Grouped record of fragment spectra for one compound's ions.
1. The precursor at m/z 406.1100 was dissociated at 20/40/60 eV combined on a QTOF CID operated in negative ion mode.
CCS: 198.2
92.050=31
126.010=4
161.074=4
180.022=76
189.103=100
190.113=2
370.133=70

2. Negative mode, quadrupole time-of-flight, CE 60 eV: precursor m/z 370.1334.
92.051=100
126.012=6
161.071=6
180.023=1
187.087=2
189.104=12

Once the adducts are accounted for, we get 371.1406 from 406.1100 as [M+Cl]-, 371.1407 from 370.1334 as [M-H]-.
{"formula": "C20H22ClN3O2", "fragments": "from the [M+Cl]- precursor, 370.133 C20H21ClN3O2-, 189.103 C11H13N2O-, 180.022 C9H7ClNO-, 126.010 C6H5ClN-, 92.050 C6H6N-", "smiles": "Clc1cccc(NC(=O)CCN2CCCC2C(=O)Nc2ccccc2)c1"}
